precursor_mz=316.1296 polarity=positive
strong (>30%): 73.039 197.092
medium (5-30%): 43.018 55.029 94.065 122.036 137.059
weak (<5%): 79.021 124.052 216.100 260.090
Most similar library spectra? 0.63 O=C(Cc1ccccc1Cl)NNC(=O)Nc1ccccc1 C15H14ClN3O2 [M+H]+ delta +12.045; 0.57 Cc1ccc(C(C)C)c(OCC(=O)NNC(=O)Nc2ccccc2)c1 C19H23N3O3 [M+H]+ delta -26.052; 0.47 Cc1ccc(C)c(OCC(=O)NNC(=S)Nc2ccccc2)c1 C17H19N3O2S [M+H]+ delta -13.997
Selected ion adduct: [M+H]+
Neutral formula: C16H17N3O4
Molecular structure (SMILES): COc1ccccc1OCC(=O)NNC(=O)Nc1ccccc1
Instrument: Orbitrap ID-X
CE: NCE 15/20/60 merged
